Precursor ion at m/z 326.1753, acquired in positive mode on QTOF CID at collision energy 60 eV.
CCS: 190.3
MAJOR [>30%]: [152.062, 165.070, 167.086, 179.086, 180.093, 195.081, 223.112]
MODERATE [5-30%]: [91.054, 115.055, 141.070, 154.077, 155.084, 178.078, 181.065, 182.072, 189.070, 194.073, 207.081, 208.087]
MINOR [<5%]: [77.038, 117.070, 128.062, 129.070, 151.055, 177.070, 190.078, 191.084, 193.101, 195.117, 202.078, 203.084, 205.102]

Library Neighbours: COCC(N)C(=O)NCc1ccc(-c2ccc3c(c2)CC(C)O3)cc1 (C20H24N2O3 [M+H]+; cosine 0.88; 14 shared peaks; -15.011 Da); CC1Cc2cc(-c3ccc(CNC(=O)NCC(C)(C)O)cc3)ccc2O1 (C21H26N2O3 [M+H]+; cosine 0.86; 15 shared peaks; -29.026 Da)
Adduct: [M+H]+
Candidate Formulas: C20H23NO3 (+0.7 ppm), C10H21F2N7O3 (+1.9 ppm), C13H28FN3OS2 (+6.9 ppm); 31 CHNOPSFCl formulas within 10 ppm
Formula: C20H23NO3
Fragments: 223.112 C16H15O+, 167.086 C13H11+, 165.070 C13H9+
Diagnostic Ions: 91.054 = benzyl/tropylium
Groups: amide; alcohol; benzene ring
Smiles: CC1Cc2cc(-c3ccc(CNC(=O)C(C)(C)O)cc3)ccc2O1
Name: 2-hydroxy-2-methyl-N-{[4-(2-methyl-2,3-dihydro-1-benzofuran-5-yl)phenyl]methyl}propanamide
